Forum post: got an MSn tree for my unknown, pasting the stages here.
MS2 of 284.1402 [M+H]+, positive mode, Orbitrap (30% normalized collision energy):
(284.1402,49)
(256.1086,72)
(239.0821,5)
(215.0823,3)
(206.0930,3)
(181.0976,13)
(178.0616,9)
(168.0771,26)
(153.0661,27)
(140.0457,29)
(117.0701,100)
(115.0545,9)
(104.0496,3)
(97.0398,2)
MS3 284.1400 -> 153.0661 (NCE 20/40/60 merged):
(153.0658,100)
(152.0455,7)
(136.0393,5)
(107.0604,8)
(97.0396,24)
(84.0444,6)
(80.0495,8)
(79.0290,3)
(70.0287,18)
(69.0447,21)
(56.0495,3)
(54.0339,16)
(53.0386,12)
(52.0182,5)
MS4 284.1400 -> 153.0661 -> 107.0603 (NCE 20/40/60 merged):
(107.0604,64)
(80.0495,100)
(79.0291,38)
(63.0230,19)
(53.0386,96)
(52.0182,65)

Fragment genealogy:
C16H18N3O2+ -(C9H9N)-> C7H9N2O2+ -(CH2O2)-> C6H7N2+
Formula: C16H17N3O2
Smiles: c1ccc(C2(Nc3ncc(C(=O)OCC)cn3)CC2)cc1
